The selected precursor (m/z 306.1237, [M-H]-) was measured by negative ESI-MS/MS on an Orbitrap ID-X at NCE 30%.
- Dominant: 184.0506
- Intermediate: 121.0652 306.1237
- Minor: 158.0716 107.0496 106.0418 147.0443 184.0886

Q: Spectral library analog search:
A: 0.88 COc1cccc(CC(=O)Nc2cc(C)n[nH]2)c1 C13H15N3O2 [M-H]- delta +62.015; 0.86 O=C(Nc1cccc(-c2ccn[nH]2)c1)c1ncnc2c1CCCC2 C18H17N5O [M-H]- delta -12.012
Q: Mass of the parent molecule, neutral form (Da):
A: 307.1321
Q: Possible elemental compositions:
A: C15H21ClF3N (-1.6 ppm), C18H17N3O2 (-3.6 ppm), C11H22N3O5P (+4.1 ppm), C16H16F3N3 (+4.4 ppm); 15 CHNOPSFCl formulas within 5 ppm
Q: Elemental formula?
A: C18H17N3O2
Q: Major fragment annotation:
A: 184.0506 C10H6N3O-, 158.0716 C9H8N3-, 121.0652 C8H9O-, 107.0496 C7H7O-
Q: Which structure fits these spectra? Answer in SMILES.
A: COc1cccc(CC(=O)Nc2ccc(-c3ccn[nH]3)cc2)c1
